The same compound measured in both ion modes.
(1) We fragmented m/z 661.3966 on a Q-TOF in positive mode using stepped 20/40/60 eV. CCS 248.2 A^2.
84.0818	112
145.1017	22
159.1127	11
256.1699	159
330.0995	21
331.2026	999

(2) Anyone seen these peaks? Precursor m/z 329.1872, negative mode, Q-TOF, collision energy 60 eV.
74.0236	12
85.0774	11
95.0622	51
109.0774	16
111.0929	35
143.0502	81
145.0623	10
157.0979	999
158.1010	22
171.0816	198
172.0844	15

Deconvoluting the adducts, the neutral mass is 330.1947 from 661.3966 as [2M+H]+; 330.1945 from 329.1872 as [M-H]-.
What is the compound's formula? C19H26N2O3
MS2 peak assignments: from the [M-H]- precursor, 171.0816 C12H11O-, 157.0979 C7H13N2O2-, 143.0502 C10H7O-, 111.0929 C6H11N2-, 95.0622 C5H7N2-
What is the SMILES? CC1(NCC(=O)O)CCN(C(=O)Cc2ccc3c(c2)CCCC3)C1
